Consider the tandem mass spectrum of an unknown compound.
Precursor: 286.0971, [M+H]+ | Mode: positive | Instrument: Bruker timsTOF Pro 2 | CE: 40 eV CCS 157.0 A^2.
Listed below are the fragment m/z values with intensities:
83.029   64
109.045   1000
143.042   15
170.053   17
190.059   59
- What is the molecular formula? C13H11F4N3
- Annotated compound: N-[(2-fluorophenyl)methyl]-4-methyl-6-(trifluoromethyl)pyrimidin-2-amine
- SMILES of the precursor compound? Cc1cc(C(F)(F)F)nc(NCc2ccccc2F)n1
